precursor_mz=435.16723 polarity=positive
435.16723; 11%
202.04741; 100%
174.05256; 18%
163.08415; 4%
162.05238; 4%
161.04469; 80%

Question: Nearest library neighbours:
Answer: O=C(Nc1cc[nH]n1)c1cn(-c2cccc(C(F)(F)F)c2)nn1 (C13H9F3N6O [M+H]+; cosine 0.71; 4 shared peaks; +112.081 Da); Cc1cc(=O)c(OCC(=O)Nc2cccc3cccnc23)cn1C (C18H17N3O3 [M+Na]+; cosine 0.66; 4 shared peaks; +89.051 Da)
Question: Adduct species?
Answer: [M+Na]+
Question: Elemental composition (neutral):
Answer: C18H28N4O5S
Question: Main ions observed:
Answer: 202.04741 C9H9NNaO3+; 174.05256 C8H9NNaO2+; 163.08415 C7H12N2NaO+; 162.05238 C7H9NNaO2+
Question: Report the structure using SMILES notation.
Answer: Cc1cc(=O)c(OCC(=O)N2CCCN(S(=O)(=O)N3CCCC3)CC2)cn1C
Question: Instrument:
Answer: Orbitrap ID-X, MSn scans merged into one pseudo-MS2
Question: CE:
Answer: stepped or merged NCE 20/40/45/60
